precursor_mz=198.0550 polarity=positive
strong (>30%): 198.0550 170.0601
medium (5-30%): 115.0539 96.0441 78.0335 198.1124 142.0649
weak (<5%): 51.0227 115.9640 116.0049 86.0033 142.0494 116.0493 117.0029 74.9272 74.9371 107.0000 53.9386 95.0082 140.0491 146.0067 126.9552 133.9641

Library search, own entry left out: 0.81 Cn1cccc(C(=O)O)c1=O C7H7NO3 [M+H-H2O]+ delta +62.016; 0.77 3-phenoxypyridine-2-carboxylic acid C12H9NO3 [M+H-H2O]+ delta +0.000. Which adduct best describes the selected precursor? [M+H-H2O]+. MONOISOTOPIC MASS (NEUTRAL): 215.0582. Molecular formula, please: C12H9NO3. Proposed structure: O=C(O)c1ccccc1Oc1ccccn1. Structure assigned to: 2-(pyridin-2-yloxy)benzoic acid. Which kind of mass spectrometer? Orbitrap ID-X. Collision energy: merged NCE 20/45/60.
